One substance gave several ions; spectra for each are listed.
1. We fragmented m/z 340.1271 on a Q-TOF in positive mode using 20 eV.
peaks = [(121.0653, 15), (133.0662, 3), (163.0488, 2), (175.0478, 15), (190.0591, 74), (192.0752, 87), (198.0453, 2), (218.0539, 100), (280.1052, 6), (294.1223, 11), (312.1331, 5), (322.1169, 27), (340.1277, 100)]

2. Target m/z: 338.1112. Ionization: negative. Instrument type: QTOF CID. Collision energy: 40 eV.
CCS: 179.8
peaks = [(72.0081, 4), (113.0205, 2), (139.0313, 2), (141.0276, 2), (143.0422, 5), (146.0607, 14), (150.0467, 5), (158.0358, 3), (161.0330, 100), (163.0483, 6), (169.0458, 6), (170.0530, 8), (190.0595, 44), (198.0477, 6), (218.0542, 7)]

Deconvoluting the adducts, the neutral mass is 339.1198 from 340.1271 as [M+H]+, 339.1185 from 338.1112 as [M-H]-.
Formula: C16H16F3N3O2
Fragments: from the [M+H]+ precursor, 322.1169 C16H15F3N3O+, 218.0539 C8H7F3N3O+, 192.0752 C7H9F3N3+, 190.0591 C7H7F3N3+, 121.0653 C8H9O+
Smiles: O=C(C(O)Cc1ccccc1)N1CCc2[nH]nc(C(F)(F)F)c2C1
